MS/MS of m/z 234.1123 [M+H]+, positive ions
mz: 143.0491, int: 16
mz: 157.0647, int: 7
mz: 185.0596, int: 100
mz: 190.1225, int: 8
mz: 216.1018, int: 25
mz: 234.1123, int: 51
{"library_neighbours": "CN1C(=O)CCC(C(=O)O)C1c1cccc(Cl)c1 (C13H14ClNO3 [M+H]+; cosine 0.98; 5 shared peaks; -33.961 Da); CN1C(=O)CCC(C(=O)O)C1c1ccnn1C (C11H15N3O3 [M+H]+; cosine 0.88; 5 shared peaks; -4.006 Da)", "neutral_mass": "233.1052", "candidate_formulas": "C11H17F2NS (+0.2 ppm), C13H15NO3 (-0.7 ppm), C8H16ClN5O (+2.9 ppm), C7H16N5O2P (+3.7 ppm), C8H15F4NO2 (+4.9 ppm); 6 CHNOPSFCl formulas within 5 ppm", "formula": "C13H15NO3", "precursor_ion": "C13H16NO3+", "neutral_losses": "H2O (water) to 216.1018; CO2 (carbon dioxide) to 190.1225", "rdbe": "7", "smiles": "CN1C(=O)CCC(C(=O)O)C1c1ccccc1", "instrument": "Orbitrap ID-X", "collision_energy": "NCE 20%"}
